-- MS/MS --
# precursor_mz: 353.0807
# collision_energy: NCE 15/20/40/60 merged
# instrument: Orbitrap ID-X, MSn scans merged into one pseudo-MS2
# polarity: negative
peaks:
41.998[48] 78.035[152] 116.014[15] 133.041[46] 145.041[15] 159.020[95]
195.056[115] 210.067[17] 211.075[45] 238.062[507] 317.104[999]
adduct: [M+Cl]-
neutral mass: 318.1117
formula: C18H14N4O2
fragments: 317.104 C18H13N4O2-, 238.062 C13H8N3O2-, 78.035 C5H4N-
neutral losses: ClH (hydrogen chloride) to 317.104
rdbe: 14
smiles: O=C(Nc1ccccc1NC(=O)c1ccncc1)c1ccncc1
name: N,N'-(1,2-Phenylene)diisonicotinamide
